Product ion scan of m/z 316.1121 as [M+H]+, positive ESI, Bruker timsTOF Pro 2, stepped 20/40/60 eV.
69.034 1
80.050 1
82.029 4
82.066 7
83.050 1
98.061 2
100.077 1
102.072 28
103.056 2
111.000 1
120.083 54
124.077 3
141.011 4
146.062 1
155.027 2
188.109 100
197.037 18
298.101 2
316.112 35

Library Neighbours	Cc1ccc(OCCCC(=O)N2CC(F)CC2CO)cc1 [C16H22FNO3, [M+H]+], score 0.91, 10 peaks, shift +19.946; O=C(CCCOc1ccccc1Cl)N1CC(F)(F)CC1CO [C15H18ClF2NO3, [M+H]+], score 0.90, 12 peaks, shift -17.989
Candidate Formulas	C11H20F2NO5P (+0.3 ppm), C13H18FN3O3S (-1.5 ppm), C15H19ClFNO3 (+3.4 ppm); 48 CHNOPSFCl formulas within 10 ppm
Formula	C15H19ClFNO3
Rdbe	6
Smiles	O=C(CCCOc1ccccc1Cl)N1CC(F)CC1CO
